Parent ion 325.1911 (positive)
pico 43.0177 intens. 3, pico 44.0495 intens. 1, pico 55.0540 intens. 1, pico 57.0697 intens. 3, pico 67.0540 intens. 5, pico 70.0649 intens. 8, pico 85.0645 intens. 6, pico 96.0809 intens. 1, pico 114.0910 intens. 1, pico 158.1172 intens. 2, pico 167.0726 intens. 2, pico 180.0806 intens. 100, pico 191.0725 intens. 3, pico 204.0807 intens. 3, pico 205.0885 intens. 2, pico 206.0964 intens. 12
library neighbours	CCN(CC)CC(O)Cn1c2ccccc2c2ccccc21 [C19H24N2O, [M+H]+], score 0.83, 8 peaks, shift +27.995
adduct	[M+H]+
formula	C20H24N2O2
fragments	206.0964 C15H12N+; 180.0806 C13H10N+; 70.0649 C4H8N+
diagnostic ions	57.0697 = butyl cation
name	1-(9H-carbazol-9-yl)-3-[(tetrahydro-2-furanylmethyl)amino]-2-propanol
smiles	OC(CNCC1CCCO1)Cn1c2ccccc2c2ccccc21
instrument	Orbitrap ID-X
collision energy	NCE 60%
